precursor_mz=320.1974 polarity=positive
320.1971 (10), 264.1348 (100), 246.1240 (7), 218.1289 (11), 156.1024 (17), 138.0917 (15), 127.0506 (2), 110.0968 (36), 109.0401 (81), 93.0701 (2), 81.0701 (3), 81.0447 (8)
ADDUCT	[M+H]+
CANDIDATE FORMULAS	C10H25N9OS (-0.5 ppm), C17H25N3O3 (+1.7 ppm), C15H22FN7 (-6.1 ppm), C17H25F4N (-6.9 ppm); 16 CHNOPSFCl formulas within 10 ppm
FORMULA	C17H25N3O3
PRECURSOR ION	C17H26N3O3+
NEUTRAL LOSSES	C4H8 (butene) to 264.1348
SMILES	Cc1nc(C(=O)N2CC3CCCC3(C(=O)OC(C)(C)C)C2)c[nH]1
INSTRUMENT	Bruker timsTOF Pro 2
COLLISION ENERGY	20/40/60 eV combined
CCS	179.9
